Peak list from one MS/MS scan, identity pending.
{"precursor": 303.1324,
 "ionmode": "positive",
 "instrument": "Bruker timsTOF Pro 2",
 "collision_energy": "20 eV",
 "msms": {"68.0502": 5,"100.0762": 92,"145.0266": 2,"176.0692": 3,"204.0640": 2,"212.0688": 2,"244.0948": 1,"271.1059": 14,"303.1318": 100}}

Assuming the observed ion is [M+H]+, M is 303.1324 - 1.0073 = 302.1251 Da.
Entry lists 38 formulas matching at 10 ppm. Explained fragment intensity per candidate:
C10H19N6O3P -1.7 ppm, 98%
C14H17F3N2O2 +3.0 ppm, 100%
C12H14N8O2 +3.8 ppm, 100%
C16H18N2O4 -5.1 ppm, 100%
While C14H17F3N2O2 and C12H14N8O2 explain an equal share of the peaks, the assignment goes to C14H17F3N2O2 (+3.0 ppm, RDBE 6).
Key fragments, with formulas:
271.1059 C13H14F3N2O+, loss of methanol (CH4O)
176.0692 C8H9F3N+, loss of C6H9NO2
100.0762 C5H10NO+, loss of C9H8F3NO
68.0502 C4H6N+, loss of C10H12F3NO2
Bond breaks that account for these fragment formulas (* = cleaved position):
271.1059 *C1CNC(C(=O)N(C)Cc2cc(F)c(F)c(F)c2)C1
176.0692 *N(C)Cc1cc(F)c(F)c(F)c1
100.0762 *C1CC(OC)CN1
68.0502 *C1CNC(*)C1
The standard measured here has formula C14H17F3N2O2 and structure COC1CNC(C(=O)N(C)Cc2cc(F)c(F)c(F)c2)C1.
Why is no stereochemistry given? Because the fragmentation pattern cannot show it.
